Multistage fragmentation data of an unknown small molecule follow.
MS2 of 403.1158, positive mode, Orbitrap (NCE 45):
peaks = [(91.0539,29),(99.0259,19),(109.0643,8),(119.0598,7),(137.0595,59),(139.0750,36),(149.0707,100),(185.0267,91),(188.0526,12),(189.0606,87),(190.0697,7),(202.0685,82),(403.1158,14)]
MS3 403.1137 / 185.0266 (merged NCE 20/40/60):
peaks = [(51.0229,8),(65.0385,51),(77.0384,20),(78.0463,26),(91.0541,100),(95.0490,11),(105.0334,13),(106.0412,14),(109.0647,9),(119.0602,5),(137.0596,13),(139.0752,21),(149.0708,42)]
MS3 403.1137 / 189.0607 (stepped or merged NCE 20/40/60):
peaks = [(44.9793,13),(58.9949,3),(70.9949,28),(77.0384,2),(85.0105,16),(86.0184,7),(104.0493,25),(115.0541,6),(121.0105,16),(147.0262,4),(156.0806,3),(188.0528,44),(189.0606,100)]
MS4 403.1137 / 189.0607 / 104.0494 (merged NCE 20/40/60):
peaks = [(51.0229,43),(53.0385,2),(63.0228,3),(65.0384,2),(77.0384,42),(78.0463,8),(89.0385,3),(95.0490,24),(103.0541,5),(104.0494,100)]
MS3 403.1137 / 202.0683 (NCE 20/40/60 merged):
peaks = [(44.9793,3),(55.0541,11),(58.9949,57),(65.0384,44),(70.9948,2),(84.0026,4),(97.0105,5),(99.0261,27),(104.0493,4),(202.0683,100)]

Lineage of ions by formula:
C20H23N2O3S2+, minus C12H14N2S gives C8H9O3S+
C20H23N2O3S2+, minus C9H12NO3S gives C11H11NS+
C20H23N2O3S2+, minus C8H11NO3S gives C12H12NS+
ADDUCT	[M+H]+
FORMULA	C20H22N2O3S2
SMILES	COc1ccc(S(=O)(=O)NCCc2sc(-c3ccccc3)nc2C)cc1C
